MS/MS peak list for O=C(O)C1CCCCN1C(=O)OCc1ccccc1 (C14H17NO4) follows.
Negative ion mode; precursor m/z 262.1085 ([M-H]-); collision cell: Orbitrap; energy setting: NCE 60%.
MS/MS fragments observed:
below 5%: m/z 105.034 [C7H5O-], 135.044 [C8H7O2-]
5-30%: m/z 107.050 [C7H7O-], 82.066 [C5H8N-], 110.060 [C6H8NO-], 80.050 [C5H6N-], 41.998 [CNO-], 111.044 [C6H7O2-]
above 30% of base peak: m/z 154.050 [C7H8NO3-], 126.055 [C6H8NO2-]
